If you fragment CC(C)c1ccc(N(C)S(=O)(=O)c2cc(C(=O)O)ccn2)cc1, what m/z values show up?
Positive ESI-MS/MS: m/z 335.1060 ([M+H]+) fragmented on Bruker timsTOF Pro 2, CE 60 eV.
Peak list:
**dominant (>30%)** 119.074,134.097
**intermediate (5-30%)** 118.066
**minor (<5%)** 106.065,132.081,133.088
CCS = 255.8
